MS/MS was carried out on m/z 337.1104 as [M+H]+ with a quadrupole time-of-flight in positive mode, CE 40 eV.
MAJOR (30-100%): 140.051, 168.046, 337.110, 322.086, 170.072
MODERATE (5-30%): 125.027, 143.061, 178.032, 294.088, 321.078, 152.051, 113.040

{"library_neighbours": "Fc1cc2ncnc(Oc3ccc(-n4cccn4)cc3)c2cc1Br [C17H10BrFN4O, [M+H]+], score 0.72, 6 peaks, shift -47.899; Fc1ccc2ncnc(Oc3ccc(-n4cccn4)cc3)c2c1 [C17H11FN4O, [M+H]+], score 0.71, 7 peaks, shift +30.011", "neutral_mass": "336.1023", "formula": "C18H13FN4O2", "neutral_losses": "CH3 (a methyl radical) to 322.086", "rdbe": "14", "smiles": "COc1cc2c(Oc3ccc(-n4cccn4)cc3)ncnc2cc1F"}
